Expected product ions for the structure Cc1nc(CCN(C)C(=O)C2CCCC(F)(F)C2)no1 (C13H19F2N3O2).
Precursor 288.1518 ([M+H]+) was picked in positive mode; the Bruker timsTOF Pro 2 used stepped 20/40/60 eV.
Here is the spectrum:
77.039	13
79.055	25
83.061	12	C4H7N2+
85.064	5	C5H9O+
99.061	72	C6H8F+
100.088	19	C4H10N3+
101.072	2
119.067	8	C6H9F2+
125.072	5
142.098	100	C6H12N3O+
147.062	3	C7H9F2O+
268.146	71	C13H19FN3O2+
288.153	7	C13H20F2N3O2+
